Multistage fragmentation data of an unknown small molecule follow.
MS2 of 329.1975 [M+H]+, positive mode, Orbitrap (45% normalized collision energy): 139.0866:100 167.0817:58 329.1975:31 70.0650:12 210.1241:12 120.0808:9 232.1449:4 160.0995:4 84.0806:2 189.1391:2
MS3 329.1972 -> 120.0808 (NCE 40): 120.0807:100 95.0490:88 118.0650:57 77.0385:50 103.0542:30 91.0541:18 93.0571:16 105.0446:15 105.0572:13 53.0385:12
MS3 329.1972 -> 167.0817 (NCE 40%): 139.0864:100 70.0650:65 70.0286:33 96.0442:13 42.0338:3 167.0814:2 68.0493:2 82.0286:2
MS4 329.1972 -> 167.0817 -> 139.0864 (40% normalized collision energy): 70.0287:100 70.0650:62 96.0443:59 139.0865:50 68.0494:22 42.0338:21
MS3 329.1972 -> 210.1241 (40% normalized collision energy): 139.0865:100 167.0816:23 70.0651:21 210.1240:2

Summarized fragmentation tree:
C18H25N4O2+ -(C10H15N3O2)-> C8H10N+
C18H25N4O2+ -(C10H14N2)-> C8H11N2O2+ -(CO)-> C7H11N2O+
C18H25N4O2+ -(C8H9N)-> C10H16N3O2+
So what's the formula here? C18H24N4O2. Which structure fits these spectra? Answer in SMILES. O=C1C2CCCN2C(=O)N1CCN1CCN(c2ccccc2)CC1.
